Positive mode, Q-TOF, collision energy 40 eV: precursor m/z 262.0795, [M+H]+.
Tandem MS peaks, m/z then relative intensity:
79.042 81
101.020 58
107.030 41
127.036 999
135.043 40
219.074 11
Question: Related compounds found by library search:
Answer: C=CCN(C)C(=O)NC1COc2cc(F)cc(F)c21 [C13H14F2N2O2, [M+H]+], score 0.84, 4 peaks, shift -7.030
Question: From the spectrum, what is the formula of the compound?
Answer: C13H9F2N3O
Question: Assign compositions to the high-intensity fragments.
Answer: 135.043 C6H5N3O+; 127.036 C7H5F2+
Question: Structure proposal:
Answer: c1c(F)cc(Cn2nc3ccccn3c2=O)cc1F
